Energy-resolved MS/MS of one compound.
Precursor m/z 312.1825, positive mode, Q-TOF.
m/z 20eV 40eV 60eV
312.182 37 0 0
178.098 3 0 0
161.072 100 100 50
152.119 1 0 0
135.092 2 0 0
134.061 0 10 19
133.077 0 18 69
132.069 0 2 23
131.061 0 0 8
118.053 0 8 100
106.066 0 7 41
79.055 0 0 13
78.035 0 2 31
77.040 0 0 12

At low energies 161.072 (C9H9N2O+) dominates the spectrum; 118.053 (C7H6N2+) does so at high energies.
- Which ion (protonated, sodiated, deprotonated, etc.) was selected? [M+H]+
- Give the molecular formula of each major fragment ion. 161.072 C9H9N2O+, 133.077 C8H9N2+, 132.069 C8H8N2+, 118.053 C7H6N2+, 106.066 C7H8N+, 78.035 C5H4N+
- What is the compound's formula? C17H21N5O
- Propose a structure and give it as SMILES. O=C(c1ccc(NC2CC2)nc1)N1CCCC(c2ccn[nH]2)C1
